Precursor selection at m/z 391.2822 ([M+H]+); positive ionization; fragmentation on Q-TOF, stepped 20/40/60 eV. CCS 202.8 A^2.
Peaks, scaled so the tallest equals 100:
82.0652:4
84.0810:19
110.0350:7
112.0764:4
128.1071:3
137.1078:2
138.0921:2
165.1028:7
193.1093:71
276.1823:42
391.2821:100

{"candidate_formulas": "C20H34N6O2 (+1.5 ppm), C15H34F4N6O (+4.9 ppm), C21H39FO5 (-8.3 ppm); 24 CHNOPSFCl formulas within 10 ppm", "formula": "C20H34N6O2", "diagnostic_ions": "84.0810 = tetrahydropyridinium (piperidine type)", "groups": "amide, secondary amine, tertiary amine, piperidine, morpholine, pyrrolidine", "smiles": "Cc1c(C(=O)N2CCCC2CN2CC(C)OC(C)C2)nnn1C1CCNCC1"}
